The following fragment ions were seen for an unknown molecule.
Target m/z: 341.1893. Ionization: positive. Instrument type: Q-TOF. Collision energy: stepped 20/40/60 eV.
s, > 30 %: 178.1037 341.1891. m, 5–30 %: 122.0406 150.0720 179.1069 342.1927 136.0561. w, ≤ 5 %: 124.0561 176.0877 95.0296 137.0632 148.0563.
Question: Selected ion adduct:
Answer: [M+H]+
Question: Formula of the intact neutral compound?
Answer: C18H21FN6
Question: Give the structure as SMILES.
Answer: CCc1cc(NC2CCCN(c3ccccc3F)C2)n2ncnc2n1
